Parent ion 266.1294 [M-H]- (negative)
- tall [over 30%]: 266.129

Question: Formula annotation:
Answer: C16H17N3O
Question: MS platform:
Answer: Orbitrap ID-X
Question: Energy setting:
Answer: stepped or merged NCE 20/30/60
